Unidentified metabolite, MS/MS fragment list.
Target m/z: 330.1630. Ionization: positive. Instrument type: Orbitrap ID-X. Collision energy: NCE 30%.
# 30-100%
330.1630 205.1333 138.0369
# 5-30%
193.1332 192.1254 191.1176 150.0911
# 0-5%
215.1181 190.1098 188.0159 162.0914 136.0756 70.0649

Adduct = [M+H]+
Formula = C18H23N3OS
Smiles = C1CN(c2ccccc2OC)CCN1Cc1nc2c(s1)CCC2
Name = 1-({4H,5H,6H-cyclopenta[d][1,3]thiazol-2-yl}methyl)-4-(2-methoxyphenyl)piperazine
